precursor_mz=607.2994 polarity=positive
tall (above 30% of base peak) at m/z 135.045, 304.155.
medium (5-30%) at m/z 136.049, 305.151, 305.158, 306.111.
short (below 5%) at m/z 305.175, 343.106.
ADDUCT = [2M+H]+
FORMULA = C17H21NO4
SMILES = C(=O)(O)C1CC2CCCCC2N1C(=O)c1ccccc1OC
INSTRUMENT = Bruker timsTOF Pro 2
COLLISION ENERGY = 40 eV
